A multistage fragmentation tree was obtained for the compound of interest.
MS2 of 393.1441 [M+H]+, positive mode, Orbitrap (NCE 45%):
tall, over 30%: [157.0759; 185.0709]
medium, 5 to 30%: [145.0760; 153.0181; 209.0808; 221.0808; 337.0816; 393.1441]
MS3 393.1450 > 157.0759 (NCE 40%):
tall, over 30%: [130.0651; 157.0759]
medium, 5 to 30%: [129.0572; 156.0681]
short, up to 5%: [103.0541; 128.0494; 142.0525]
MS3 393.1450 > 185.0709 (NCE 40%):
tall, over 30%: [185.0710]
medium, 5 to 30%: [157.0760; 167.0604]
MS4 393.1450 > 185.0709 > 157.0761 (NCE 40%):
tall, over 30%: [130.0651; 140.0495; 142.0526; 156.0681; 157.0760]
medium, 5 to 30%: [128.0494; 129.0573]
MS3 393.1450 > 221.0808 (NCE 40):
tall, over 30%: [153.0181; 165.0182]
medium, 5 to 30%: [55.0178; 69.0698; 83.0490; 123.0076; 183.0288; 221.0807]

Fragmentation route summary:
C22H21N2O5+ -(C12H12O5)-> C10H9N2+
C22H21N2O5+ -(C11H12O4)-> C11H9N2O+ -(CO)-> C10H9N2+
C22H21N2O5+ -(C10H8N2O)-> C12H13O4+
- Determine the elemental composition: C22H20N2O5
- Give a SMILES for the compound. c1ccnc2cccc(NC(=O)COc3cc(O)c4c(c3)OC(C)(C)CC4=O)c12
